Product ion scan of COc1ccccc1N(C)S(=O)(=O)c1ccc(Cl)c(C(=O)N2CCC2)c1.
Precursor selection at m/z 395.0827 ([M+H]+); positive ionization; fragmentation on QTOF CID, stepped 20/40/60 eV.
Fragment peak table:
SMALL PEAKS at m/z 195.0450 / 95.0492 [C6H7O+] / 137.9873.
MID-SIZE PEAKS at m/z 94.0654 [C6H8N+].
BIG PEAKS at m/z 137.0842 / 122.0606 [C7H8NO+].
CCS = 183.6
